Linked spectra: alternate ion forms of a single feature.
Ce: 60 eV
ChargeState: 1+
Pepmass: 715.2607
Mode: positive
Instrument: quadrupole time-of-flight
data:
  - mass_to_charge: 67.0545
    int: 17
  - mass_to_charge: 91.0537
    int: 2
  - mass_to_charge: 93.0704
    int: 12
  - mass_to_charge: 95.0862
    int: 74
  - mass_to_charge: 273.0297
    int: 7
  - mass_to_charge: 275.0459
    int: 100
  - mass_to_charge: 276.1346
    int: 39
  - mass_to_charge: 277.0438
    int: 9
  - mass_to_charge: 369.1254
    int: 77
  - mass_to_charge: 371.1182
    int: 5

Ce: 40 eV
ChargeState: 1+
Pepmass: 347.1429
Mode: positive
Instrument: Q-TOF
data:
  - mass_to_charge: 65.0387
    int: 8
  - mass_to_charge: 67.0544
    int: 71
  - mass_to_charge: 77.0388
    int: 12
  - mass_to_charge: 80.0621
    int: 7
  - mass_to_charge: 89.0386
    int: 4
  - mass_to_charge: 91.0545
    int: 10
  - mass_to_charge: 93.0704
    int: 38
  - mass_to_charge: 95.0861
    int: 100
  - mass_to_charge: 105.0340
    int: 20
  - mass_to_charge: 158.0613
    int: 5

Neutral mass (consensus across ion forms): 346.1357 from 715.2607 as [2M+Na]+; 346.1356 from 347.1429 as [M+H]+
Neutral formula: C18H22N2O3S. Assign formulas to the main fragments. from the [M+H]+ precursor, 95.0861 C7H11+, 93.0704 C7H9+, 91.0545 C7H7+, 77.0388 C6H5+, 67.0544 C5H7+. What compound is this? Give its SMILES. Cc1nc(S(=O)(=O)N(C)C(C2CC2)C2CC2)c(-c2ccccc2)o1.
